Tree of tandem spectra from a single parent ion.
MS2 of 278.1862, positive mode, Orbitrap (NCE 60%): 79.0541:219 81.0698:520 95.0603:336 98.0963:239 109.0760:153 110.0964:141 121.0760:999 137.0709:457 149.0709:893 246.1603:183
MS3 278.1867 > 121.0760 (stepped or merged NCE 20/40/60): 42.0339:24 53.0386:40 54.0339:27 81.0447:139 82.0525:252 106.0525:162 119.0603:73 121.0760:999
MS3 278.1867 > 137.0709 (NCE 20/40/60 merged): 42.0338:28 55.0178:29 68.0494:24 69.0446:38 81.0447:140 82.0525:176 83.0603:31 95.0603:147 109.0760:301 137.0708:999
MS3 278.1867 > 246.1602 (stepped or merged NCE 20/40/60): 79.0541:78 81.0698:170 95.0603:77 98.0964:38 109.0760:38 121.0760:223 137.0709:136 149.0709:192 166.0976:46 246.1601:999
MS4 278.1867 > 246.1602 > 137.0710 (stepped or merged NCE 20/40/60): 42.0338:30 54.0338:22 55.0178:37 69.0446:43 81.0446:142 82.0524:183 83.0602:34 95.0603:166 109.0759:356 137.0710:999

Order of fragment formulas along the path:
C15H24N3O2+ -(C8H15NO2)-> C7H9N2+
C15H24N3O2+ -(C8H15NO)-> C7H9N2O+
C15H24N3O2+ -(CH4O)-> C14H20N3O+ -(C7H11N)-> C7H9N2O+
{"adduct": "[M+H]+", "formula": "C15H23N3O2", "smiles": "COC1(CNC(=O)C2CCc3nccn3C2)CCCC1"}
